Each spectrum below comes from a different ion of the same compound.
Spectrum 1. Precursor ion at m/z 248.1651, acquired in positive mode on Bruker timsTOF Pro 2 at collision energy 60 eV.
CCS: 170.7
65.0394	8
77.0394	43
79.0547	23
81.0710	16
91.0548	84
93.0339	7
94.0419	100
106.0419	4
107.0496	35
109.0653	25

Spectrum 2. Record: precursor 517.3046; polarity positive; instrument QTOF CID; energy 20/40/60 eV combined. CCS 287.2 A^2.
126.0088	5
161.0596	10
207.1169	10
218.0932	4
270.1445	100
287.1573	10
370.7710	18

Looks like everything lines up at 247.1578 from 248.1651 as [M+H]+; 247.1577 from 517.3046 as [2M+Na]+ neutral.
Formula	C15H21NO2
Fragments	from the [M+H]+ precursor, 109.0653 C7H9O+, 107.0496 C7H7O+, 91.0548 C7H7+, 79.0547 C6H7+, 77.0394 C6H5+
Smiles	c1c(C(N)=O)ccc(C)c1OCCC1CCCC1
